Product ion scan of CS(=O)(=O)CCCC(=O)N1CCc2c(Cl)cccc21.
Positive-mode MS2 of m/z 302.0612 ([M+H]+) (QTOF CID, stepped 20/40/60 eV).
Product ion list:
**+++, > 30 %** 121.032 [C4H9O2S+]; 149.027 [C5H9O3S+]; 154.042 [C8H9ClN+]; 162.011 [C9H5ClN+]; 222.068 [C12H13ClNO+]
**++, 5–30 %** 117.058 [C8H7N+]; 118.065 [C8H8N+]; 119.073 [C8H9N+]; 127.042; 145.053 [C9H7NO+]; 180.021 [C9H7ClNO+]; 302.062 [C13H17ClNO3S+]
